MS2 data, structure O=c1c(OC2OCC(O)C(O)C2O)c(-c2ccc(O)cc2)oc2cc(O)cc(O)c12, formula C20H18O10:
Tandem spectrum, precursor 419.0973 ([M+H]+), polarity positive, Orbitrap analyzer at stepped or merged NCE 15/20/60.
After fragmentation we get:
# Ion m/z	I	assignment
45.0336	0.049	C2H5O+
57.0335	0.083	C3H5O+
73.0282	0.117	C3H5O2+
121.0285	0.053
153.0184	0.080	C7H5O4+
165.0185	0.039	C8H5O4+
213.0552	0.027
287.0554	1.000	C15H11O6+
